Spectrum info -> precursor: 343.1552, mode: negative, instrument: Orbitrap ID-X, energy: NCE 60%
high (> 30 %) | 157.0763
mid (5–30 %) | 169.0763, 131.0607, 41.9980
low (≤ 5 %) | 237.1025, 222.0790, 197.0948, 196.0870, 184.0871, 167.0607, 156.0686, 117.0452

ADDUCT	[M-H]-
FORMULA	C21H20N4O
SMILES	c1(C(=O)N2CCCC2c2nc3ccccc3[nH]2)cn(C)c2ccccc12
